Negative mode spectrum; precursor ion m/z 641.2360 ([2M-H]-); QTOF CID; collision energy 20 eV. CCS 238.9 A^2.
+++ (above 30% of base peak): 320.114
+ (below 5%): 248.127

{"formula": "C16H19NO6", "fragments": "320.114 C16H18NO6-", "smiles": "C1CC(NC(=O)C2Oc3ccccc3OC2C)(C(=O)O)CCO1"}
